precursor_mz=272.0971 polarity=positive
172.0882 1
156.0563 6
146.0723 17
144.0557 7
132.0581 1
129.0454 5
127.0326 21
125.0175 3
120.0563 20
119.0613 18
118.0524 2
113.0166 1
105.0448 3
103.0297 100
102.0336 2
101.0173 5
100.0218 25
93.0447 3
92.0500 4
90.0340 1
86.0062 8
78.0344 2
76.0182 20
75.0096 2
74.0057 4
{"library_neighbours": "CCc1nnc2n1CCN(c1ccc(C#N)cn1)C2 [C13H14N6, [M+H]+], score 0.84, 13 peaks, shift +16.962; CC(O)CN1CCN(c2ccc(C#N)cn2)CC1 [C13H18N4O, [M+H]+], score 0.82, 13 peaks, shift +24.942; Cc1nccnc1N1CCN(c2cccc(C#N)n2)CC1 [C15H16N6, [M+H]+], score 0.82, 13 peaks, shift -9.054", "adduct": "[M+H]+", "formula": "C13H13N5S", "smiles": "s1ccnc1N1CCN(c2ccc(C#N)cn2)CC1", "instrument": "Bruker timsTOF Pro 2", "collision_energy": "60 eV", "ccs": "166.5"}
